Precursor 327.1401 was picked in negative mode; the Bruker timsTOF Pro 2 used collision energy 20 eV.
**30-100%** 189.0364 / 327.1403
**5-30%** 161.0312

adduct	[M-H]-
candidate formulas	C16H20N6S (+1.1 ppm), C8H16F4N10 (-6.6 ppm), C12H26ClFN4OS (-8.0 ppm); 47 CHNOPSFCl formulas within 10 ppm
formula	C16H20N6S
fragments	189.0364 C9H7N3S-
groups	thioether; benzene ring
smiles	CCCn1c(C)nnc1CSc1nnc(-c2ccc(C)cc2)[nH]1
